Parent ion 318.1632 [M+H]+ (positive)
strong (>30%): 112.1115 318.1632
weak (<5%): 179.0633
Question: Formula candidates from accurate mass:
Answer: C17H23N3OS (-0.8 ppm), C9H25ClFN7S (-1.7 ppm), C19H24ClNO (+4.0 ppm), C18H24NO2P (+4.6 ppm); 14 CHNOPSFCl formulas within 5 ppm
Question: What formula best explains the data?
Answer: C17H23N3OS
Question: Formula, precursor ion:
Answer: C17H24N3OS+
Question: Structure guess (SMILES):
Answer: Cc1cc(C)c2nc(NC(=O)CN3CCCCCC3)sc2c1
Question: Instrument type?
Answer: Orbitrap ID-X
Question: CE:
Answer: NCE 20
